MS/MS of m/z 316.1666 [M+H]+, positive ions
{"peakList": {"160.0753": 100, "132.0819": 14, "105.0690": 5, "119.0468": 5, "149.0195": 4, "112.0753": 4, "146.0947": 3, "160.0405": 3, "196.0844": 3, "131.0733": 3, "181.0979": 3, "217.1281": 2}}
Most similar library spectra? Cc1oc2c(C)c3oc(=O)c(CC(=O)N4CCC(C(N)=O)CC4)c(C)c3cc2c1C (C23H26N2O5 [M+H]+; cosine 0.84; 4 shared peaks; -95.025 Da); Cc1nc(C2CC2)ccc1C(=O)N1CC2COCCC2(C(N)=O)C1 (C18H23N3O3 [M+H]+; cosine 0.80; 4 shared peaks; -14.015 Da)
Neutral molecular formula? C17H21N3O3
Hydrogen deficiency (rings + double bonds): 9
Structure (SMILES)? CC1CN(C(=O)CN2CCc3ccccc3C2=O)CC1C(N)=O
MS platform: Bruker timsTOF Pro 2
Collision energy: 40 eV
CCS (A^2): 171.2
